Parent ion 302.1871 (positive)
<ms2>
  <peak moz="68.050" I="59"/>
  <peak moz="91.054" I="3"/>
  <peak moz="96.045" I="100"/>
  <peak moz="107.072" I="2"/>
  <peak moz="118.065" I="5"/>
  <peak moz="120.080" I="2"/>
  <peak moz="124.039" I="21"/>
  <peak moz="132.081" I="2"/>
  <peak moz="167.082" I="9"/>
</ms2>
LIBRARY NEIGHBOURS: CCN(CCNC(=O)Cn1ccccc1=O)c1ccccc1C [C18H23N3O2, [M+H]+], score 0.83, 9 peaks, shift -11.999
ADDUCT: [M+H]+
FORMULA: C17H23N3O2
FRAGMENTS: 124.039 C6H6NO2+; 96.045 C5H6NO+; 68.050 C4H6N+
NAME: N-{2-[ethyl(2-methylphenyl)amino]ethyl}-2,4-dimethyl-1,3-oxazole-5-carboxamide
SMILES: CCN(CCNC(=O)c1oc(C)nc1C)c1ccccc1C
INSTRUMENT: Bruker timsTOF Pro 2
COLLISION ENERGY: 60 eV
CCS: 173.3
